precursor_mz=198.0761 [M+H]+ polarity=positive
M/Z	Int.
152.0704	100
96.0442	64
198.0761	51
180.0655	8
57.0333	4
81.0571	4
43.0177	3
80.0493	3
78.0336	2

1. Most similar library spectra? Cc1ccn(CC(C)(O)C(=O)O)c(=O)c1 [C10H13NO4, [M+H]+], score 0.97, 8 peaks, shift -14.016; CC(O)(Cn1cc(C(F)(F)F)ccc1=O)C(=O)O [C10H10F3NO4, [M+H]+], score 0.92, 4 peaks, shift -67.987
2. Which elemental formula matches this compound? C9H11NO4
3. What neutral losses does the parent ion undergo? H2O (water) to 180.0655; CH2O2 (formic acid (or H2O + CO)) to 152.0704
4. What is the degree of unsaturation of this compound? 5
5. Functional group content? carboxylic acid, alcohol, pyridine
6. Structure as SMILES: OC(C)(Cn1ccccc1=O)C(=O)O
7. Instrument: Orbitrap ID-X
8. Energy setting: merged NCE 15/20/30/60
